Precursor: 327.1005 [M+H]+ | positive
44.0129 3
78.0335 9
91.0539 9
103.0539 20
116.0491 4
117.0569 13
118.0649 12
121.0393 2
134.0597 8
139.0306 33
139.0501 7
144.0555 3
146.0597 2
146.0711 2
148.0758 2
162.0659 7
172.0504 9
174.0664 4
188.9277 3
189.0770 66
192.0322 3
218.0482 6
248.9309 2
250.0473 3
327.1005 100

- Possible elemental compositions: C17H15ClN4O (-0.7 ppm), C16H19ClO5 (+3.4 ppm), C13H21F2O3PS (+4.6 ppm); 37 CHNOPSFCl formulas within 5 ppm
- Empirical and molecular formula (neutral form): C17H15ClN4O
- Identify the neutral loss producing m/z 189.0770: C8H7Cl
- Total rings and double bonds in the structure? 12
- Assigned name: N-[1-(4-chlorophenyl)ethyl]-6-(1H-pyrazol-1-yl)nicotinamide
- SMILES: CC(NC(=O)c1ccc(-n2cccn2)nc1)c1ccc(Cl)cc1
- MS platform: Orbitrap ID-X
- Which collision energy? stepped or merged NCE 20/45/60
